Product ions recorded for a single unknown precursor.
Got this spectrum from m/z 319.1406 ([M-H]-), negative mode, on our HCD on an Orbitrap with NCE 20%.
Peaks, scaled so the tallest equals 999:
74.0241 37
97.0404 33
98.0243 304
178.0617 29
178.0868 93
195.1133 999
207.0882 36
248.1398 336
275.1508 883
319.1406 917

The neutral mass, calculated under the [M-H]- assumption, is 319.1406 + 1.0073 = 320.1479 Da.
Searched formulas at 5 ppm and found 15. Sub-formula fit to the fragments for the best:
C10H21ClN8O2 +0.9 ppm, 52%
C9H21N8O3P +1.4 ppm, 54%
C15H20N4O4 -1.8 ppm, 99%
C14H23F2N2O2P +4.2 ppm, 52%
C15H20N4O4 accounts for the largest share of fragment intensity and is selected (-1.8 ppm, RDBE 8).
Candidate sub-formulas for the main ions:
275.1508 C14H19N4O2-, loss of carbon dioxide (CO2)
207.0882 C9H11N4O2-, loss of C6H8O2
195.1133 C10H15N2O2-, loss of C5H4N2O2
178.0868 C10H12NO2-, loss of C5H7N3O2
98.0243 C4H4NO2-, loss of C11H15N3O2
97.0404 C4H5N2O-, loss of C11H14N2O3
Parts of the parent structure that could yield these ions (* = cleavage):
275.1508 *Cn1cc(NC(=O)C2CC(=O)N(C3CCCC3)C2)cn1
207.0882 *Cn1cc(NC(=O)C2CC(=O)N(*)C2)cn1
195.1133 *NC(=O)C1CC(=O)N(C2CCCC2)C1
178.0868 *C(=O)C1CC(=O)N(C2CCCC2)C1
Correct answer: O=C(O)Cn1cc(NC(=O)C2CC(=O)N(C3CCCC3)C2)cn1 with formula C15H20N4O4
Stereochemistry: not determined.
